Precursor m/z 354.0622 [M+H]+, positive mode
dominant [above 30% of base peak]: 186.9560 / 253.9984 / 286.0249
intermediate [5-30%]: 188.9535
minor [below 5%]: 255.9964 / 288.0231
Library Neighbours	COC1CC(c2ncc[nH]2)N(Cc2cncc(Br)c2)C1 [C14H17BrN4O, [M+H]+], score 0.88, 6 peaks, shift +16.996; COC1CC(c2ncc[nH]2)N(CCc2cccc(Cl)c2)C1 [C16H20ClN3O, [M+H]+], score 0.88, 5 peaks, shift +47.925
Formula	C15H17BrFN3O
Fragments	286.0249 C12H14BrFNO+; 253.9984 C11H10BrFN+; 186.9560 C7H5BrF+
Name	2-[(4R)-1-[(3-bromo-5-fluorophenyl)methyl]-4-methoxypyrrolidin-2-yl]-1H-imidazole
Smiles	COC1CC(c2ncc[nH]2)N(Cc2cc(F)cc(Br)c2)C1
Instrument	Bruker timsTOF Pro 2
Collision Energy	40 eV
Ccs	167.9
